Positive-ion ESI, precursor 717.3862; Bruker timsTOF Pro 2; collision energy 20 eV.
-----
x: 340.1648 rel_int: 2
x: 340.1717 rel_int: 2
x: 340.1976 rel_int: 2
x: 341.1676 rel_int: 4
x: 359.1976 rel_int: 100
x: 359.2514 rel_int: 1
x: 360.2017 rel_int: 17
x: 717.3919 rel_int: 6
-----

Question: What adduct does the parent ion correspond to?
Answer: [2M+H]+
Question: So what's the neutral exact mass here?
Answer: 358.1893
Question: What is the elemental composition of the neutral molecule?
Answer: C20H26N2O4
Question: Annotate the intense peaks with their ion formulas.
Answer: 359.1976 C20H27N2O4+
